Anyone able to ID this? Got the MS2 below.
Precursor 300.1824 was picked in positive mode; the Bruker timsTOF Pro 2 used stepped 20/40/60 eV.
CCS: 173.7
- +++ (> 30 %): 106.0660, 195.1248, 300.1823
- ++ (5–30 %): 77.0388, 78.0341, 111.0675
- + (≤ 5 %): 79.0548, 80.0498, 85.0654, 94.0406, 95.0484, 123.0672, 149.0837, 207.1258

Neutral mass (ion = [M+H]+): 300.1824 - 1.0073 = 299.1751 Da.
Accurate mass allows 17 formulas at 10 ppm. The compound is C16H21N5O (+1.7 ppm, 9 rings plus double bonds).
Reading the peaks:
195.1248 C9H15N4O+, loss of C7H7N
123.0672 C5H7N4+, loss of C11H15NO
111.0675 C4H7N4+, loss of C12H15NO
106.0660 C7H8N+, loss of C9H14N4O
94.0406 C4H4N3+, loss of C12H18N2O
78.0341 C5H4N+, loss of C11H18N4O
77.0388 C6H5+, loss of C10H17N5O
Correct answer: c1cncc(CCNc2nccc(NC3CCCOC3)n2)c1 with formula C16H21N5O
